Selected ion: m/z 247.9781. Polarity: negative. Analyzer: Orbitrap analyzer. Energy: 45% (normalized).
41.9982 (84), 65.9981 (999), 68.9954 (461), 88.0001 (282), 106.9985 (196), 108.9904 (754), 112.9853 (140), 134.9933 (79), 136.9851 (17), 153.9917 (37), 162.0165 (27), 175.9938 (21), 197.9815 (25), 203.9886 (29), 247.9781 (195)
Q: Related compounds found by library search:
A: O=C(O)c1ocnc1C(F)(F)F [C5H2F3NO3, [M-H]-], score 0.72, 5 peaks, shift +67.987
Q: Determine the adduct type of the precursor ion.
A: [M-H]-
Q: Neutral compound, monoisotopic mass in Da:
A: 248.9861
Q: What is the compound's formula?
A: C6HF6NO3
Q: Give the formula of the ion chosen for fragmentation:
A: C6F6NO3-
Q: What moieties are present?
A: carboxylic acid, trifluoromethyl
Q: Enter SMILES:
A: O=C(O)c1c(C(F)(F)F)noc1C(F)(F)F
Q: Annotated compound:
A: bis(trifluoromethyl)-1,2-oxazole-4-carboxylic acid
